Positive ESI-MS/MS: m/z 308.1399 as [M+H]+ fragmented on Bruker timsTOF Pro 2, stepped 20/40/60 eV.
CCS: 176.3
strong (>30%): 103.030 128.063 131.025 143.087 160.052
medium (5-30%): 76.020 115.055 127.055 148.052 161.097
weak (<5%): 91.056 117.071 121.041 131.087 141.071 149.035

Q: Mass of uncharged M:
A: 307.1321
Q: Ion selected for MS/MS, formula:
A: C18H18N3O2+
Q: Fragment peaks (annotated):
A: 160.052 C8H6N3O+; 131.025 C7H3N2O+; 103.030 C6H3N2+
Q: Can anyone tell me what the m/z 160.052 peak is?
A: C8H6N3O+
Q: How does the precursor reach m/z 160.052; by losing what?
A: C10H12O
Q: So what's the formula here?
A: C18H17N3O2
Q: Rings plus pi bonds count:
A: 12
Q: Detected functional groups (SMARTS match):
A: amide; nitrile; benzene ring; pyridine
Q: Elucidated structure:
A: N#Cc1ccc(C(=O)NCC2CCOC2c2ccccc2)nc1
